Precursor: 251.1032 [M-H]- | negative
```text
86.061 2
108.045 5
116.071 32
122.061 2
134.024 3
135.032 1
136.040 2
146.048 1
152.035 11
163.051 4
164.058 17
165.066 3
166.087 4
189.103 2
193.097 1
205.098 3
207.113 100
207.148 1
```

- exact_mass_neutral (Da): 252.1110
- Formula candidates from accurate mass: C10H18F2N2OS (-1.2 ppm), C7H17ClN6O2 (+1.3 ppm), C12H16N2O4 (-2.1 ppm), C13H17FN2S (+3.3 ppm), C12H22ClFS (-4.0 ppm); 6 CHNOPSFCl formulas within 5 ppm
- Which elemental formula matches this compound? C12H16N2O4
- Can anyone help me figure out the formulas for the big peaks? 207.113 C11H15N2O2-; 164.058 C8H8N2O2-; 163.051 C8H7N2O2-; 116.071 C5H10NO2-; 108.045 C6H6NO-
- Calc. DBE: 6
- Functional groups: carboxylic acid, amide, pyridine
- Resolved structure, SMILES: CCCN(CC(=O)O)C(=O)c1ccc(C)[nH]c1=O
- Instrument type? Orbitrap ID-X
- Energy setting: 30% (normalized)
